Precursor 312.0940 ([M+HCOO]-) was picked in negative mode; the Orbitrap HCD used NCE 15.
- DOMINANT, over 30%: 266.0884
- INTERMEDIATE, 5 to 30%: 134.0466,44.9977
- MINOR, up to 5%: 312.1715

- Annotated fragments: 266.0884 C10H12N5O4-, 134.0466 C5H4N5-
- What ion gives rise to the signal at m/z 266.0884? C10H12N5O4-
- What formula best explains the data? C10H13N5O4
- What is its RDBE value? 7
- Compound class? Nucleosides, nucleotides, and analogues > Purine nucleosides
- Which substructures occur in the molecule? alcohol; imidazole; pyrimidine
- Which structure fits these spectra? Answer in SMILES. Nc1ncnc2c1ncn2C1OC(CO)C(O)C1O
- Occurs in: Crocus sativus, Ophiocordyceps sinensis, Panax ginseng, Isatis tinctoria and 56 more
